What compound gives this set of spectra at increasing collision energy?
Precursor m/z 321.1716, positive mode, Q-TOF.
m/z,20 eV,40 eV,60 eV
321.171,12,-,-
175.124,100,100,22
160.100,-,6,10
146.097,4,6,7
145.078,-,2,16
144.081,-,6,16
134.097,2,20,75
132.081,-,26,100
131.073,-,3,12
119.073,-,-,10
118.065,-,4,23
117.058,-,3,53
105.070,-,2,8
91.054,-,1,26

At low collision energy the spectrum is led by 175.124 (C11H15N2+); at high energy, 132.081 (C9H10N+) takes over.
Adduct:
[M+H]+
Based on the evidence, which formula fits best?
C19H20N4O
Give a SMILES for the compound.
C1CN(Cc2nnc(-c3ccccc3)o2)Cc2ccccc2N1C
Give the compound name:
1-methyl-4-[(5-phenyl-1,3,4-oxadiazol-2-yl)methyl]-2,3,4,5-tetrahydro-1H-1,4-benzodiazepine
